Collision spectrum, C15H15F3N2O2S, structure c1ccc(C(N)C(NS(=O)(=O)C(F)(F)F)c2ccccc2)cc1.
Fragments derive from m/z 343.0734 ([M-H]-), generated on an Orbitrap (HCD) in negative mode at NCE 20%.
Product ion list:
#m/z|Intensity
132.957|100
237.007|82
168.012|43
343.072|39
64.970|4
